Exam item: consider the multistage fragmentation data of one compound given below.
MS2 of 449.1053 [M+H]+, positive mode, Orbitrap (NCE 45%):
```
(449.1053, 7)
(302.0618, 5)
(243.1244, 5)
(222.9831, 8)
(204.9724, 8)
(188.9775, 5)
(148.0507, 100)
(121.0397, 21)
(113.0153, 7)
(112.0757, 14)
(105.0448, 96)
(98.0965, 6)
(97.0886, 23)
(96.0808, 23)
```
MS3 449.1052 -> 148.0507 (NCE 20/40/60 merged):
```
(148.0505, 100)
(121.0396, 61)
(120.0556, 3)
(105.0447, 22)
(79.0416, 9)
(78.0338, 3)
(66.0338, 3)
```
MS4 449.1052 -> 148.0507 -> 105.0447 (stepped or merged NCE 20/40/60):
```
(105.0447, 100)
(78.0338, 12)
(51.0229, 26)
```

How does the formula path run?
C20H22ClN4O4S+ -(C13H16ClNO3S)-> C7H6N3O+ -(CHNO)-> C6H5N2+
formula	C20H21ClN4O4S
smiles	COc1ccc(Cl)cc1S(=O)(=O)NC1(c2nc(-c3ccncc3)no2)CCCCC1
